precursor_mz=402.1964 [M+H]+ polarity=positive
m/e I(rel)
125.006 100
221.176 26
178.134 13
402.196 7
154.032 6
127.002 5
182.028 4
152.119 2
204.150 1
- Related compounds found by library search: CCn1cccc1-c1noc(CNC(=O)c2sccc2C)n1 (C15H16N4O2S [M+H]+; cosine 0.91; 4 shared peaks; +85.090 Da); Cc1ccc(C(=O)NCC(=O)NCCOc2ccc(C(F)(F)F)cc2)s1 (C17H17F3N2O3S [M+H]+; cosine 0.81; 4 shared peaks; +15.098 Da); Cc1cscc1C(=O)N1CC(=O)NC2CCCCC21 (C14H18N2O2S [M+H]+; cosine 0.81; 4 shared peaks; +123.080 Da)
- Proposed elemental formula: C20H27N5O2S
- Canonical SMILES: Cc1cc(N2CCN(C(=O)CNC(=O)c3ccc(C)s3)CC2)nc(C(C)C)n1
- MS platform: Bruker timsTOF Pro 2
- Which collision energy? 40 eV
- CCS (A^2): 189.5
